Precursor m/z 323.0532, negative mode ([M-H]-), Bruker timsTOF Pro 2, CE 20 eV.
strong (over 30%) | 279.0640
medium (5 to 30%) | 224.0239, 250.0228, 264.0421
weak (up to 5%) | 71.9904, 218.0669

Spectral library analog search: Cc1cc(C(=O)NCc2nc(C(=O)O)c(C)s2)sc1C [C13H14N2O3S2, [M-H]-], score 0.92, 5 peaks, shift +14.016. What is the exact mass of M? 324.0602. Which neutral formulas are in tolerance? C14H16N2O3S2 (+0.7 ppm), C9H17ClF3N2O3P (-3.9 ppm), C11H21Cl2F2O2P (-6.0 ppm); 95 CHNOPSFCl formulas within 10 ppm. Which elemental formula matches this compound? C14H16N2O3S2. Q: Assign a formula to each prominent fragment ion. 279.0640 C13H15N2OS2-, 264.0421 C12H12N2OS2-, 250.0228 C11H10N2OS2-. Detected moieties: carboxylic acid, amide, thiophene, thiazole. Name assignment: 2-{[(5-ethyl-4-methylthiophen-2-yl)formamido]methyl}-5-methyl-1,3-thiazole-4-carboxylic acid. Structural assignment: CCc1sc(C(=O)NCc2nc(C(=O)O)c(C)s2)cc1C.
